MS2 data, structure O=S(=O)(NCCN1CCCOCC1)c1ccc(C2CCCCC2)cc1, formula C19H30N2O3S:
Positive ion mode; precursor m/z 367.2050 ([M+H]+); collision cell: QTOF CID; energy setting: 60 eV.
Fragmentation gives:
> 30 %:
91.0550 [C7H7+], 100.0764 [C5H10NO+], 114.0921 [C6H12NO+], 117.0706 [C9H9+], 128.1076 [C7H14NO+], 159.1176 [C12H15+]
5–30 %:
72.0817 [C4H10N+], 84.0815 [C5H10N+], 86.0973 [C5H12N+], 105.0709 [C8H9+], 131.0858 [C10H11+], 187.1232
